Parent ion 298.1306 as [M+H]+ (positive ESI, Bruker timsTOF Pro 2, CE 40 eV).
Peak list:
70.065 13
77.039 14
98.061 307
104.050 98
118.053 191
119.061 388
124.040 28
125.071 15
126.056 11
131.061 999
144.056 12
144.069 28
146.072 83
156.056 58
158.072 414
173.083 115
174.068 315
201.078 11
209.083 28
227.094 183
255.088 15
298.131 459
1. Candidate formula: C15H15N5O2
2. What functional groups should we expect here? lactam, benzene ring, imidazole
3. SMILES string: CN1CC(c2nc(Cn3cnc4ccccc43)no2)CC1=O
